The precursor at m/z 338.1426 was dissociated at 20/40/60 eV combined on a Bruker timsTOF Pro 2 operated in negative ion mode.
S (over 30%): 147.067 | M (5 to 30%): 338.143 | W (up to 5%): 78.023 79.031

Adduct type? [M-H]-. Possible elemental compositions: C18H18FN5O (+1.0 ppm), C14H23F2NO6 (+1.6 ppm), C9H21F4N5O4 (-9.1 ppm); 42 CHNOPSFCl formulas within 10 ppm. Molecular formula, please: C18H18FN5O. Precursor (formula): C18H17FN5O-. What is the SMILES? Cc1nc2ccc(NC(=O)NC3CC(c4cccc(F)c4)C3)cn2n1.
